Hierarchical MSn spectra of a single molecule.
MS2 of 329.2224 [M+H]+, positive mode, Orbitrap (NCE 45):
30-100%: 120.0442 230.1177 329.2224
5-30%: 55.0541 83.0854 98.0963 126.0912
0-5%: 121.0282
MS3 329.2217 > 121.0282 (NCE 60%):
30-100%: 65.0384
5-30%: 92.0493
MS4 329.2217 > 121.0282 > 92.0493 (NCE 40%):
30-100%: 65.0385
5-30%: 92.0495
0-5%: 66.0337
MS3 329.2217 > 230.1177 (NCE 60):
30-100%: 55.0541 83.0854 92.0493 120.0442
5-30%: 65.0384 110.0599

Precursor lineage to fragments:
C20H29N2O2+ -(C6H13N)-> C14H16NO2+
Formula	C20H28N2O2
Smiles	O=C(Nc1ccc(C(=O)N2CCCCCC2)cc1)C1CCCCC1
